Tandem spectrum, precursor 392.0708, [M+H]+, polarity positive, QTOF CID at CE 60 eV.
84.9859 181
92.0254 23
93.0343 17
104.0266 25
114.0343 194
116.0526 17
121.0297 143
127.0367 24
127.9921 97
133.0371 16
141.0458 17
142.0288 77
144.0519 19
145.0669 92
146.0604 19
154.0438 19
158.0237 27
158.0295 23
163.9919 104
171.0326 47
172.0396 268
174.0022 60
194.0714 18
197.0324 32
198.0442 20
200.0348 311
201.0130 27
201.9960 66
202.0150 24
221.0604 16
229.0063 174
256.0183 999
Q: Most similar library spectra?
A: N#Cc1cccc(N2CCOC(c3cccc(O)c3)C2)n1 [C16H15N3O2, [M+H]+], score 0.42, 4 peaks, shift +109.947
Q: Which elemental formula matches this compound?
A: C20H13N3O4S
Q: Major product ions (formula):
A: 256.0183 C12H6N3O2S+; 229.0063 C11H5N2O2S+; 200.0348 C11H6NO3+; 172.0396 C10H6NO2+; 142.0288 C9H4NO+; 127.9921 C3H2N3OS+; 114.0343 C8H4N+; 84.9859 C2HN2S+
Q: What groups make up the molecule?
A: lactam; methoxy; benzene ring
Q: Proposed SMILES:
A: COc1ccc(C2c3c(oc4ccccc4c3=O)C(=O)N2c2nncs2)cc1
